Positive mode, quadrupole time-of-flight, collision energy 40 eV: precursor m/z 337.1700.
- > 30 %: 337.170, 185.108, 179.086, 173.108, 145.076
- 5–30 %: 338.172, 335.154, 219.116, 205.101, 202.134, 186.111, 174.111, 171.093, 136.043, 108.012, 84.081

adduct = [M+H]+
neutral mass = 336.1620
precursor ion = C16H25N4O2S+
formula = C16H24N4O2S
smiles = CS(=O)(=O)NCCCN1CCCC(c2nc3ccccc3[nH]2)C1
